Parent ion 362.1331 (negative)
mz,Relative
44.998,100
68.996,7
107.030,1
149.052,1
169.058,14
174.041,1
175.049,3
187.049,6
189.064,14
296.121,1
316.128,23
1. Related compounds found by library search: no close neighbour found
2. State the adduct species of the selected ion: [M+HCOO]-
3. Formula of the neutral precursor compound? C14H18F3N3O2
4. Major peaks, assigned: 316.128 C14H17F3N3O2-, 189.064 C8H8F3N2-, 187.049 C8H6F3N2-, 175.049 C7H6F3N2-, 169.058 C8H7F2N2-, 68.996 CF3-
5. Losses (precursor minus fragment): CH2O2 (formic acid from the adduct) to 316.128
6. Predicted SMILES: O=C(Cn1nc(C(F)(F)F)cc1C1CC1)NCC1CCCO1
7. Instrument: Orbitrap ID-X, MSn scans merged into one pseudo-MS2
8. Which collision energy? NCE 15/20/40/60 merged
